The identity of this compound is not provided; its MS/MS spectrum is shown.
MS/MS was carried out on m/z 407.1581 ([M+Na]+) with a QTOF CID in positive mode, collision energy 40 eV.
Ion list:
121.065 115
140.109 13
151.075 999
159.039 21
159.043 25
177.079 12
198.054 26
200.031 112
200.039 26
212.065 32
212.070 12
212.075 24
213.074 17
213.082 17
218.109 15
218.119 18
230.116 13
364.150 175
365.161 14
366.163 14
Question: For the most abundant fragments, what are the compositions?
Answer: 364.150 C20H23NNaO4+; 151.075 C9H11O2+; 121.065 C8H9O+
Question: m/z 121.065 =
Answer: C8H9O+
Question: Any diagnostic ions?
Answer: 121.065 = methoxybenzyl
Question: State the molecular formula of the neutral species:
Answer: C21H24N2O5
Question: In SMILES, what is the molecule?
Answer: COc1ccc(CN2C(=O)NC3CC2(C)Oc2c(OC)cccc23)c(OC)c1
